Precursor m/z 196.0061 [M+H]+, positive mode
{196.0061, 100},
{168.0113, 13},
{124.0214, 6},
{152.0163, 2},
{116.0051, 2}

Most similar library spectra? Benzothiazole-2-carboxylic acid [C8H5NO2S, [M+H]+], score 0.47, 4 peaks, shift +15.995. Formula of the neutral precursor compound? C8H5NO3S. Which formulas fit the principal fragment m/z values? 168.0113 C7H6NO2S+; 124.0214 C6H6NS+. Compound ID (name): 2-(furan-3-yl)-1,3-thiazole-5-carboxylic acid. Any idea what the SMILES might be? O=C(O)c1cnc(-c2ccoc2)s1. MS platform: Orbitrap ID-X. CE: NCE 20%.
